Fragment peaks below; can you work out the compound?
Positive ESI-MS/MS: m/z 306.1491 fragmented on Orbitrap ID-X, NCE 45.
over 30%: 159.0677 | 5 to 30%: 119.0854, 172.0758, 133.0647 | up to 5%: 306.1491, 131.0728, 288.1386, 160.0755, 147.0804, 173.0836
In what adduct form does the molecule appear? [M+H]+
Monoisotopic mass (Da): 305.1416
Label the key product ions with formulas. 172.0758 C11H10NO+, 159.0677 C10H9NO+, 133.0647 C9H9O+, 131.0728 C9H9N+, 119.0854 C9H11+
Provide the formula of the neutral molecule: C20H19NO2
Unsaturation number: 12
Structural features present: ketone; benzene ring; pyridine
Structure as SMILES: Cc1ccc2cccc(OCC(=O)c3ccc(C)c(C)c3)c2n1
